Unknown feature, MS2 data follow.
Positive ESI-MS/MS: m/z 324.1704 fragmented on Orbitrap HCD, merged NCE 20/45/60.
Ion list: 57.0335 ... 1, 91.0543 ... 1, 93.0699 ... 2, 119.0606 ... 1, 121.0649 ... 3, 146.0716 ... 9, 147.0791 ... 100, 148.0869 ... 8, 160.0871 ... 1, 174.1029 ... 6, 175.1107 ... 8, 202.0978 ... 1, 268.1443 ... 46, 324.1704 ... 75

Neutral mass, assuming [M+H]+: 324.1704 - 1.0073 = 323.1631 Da.
Accurate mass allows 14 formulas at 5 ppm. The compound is C19H21N3O2 (-0.8 ppm, 11 rings plus double bonds).
How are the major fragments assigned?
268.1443 C16H18N3O+, loss of C3H4O
174.1029 C10H12N3+, loss of C9H10O2
148.0869 C8H10N3+, loss of C11H12O2
147.0791 C8H9N3+, loss of C11H13O2
146.0716 C8H8N3+, loss of C11H14O2
121.0649 C8H9O+, loss of C11H13N3O
Interpreted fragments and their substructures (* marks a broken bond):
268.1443 *N=c1n(C)c2ccccc2n1CCOc1ccccc1
174.1029 *CCn1c(=N*)n(C)c2ccccc21
148.0869 *N=c1n(*)c2ccccc2n1C
147.0791 *N=c1n(*)c2ccccc2n1C
Structure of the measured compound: N-[1-methyl-3-(2-phenoxyethyl)-1,3-dihydro-2H-benzimidazol-2-ylidene]propanamide, C19H21N3O2, c1cccc2c1n(CCOc1ccccc1)c(=NC(=O)CC)n2C.
